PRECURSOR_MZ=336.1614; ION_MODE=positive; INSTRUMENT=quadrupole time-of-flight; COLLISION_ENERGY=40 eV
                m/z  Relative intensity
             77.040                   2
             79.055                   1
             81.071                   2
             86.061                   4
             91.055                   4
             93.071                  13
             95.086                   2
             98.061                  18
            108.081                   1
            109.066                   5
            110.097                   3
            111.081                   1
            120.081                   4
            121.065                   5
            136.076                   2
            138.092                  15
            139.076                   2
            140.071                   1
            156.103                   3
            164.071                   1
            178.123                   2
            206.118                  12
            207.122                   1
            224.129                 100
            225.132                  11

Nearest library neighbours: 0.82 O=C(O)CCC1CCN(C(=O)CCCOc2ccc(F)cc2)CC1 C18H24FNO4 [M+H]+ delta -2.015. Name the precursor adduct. [M+H]+. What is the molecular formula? C18H22FNO4. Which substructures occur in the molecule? carboxylic acid; amide; benzene ring; piperidine; aryl fluoride. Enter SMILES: O=C(O)C1CC12CCN(C(=O)CCCOc1cccc(F)c1)CC2.
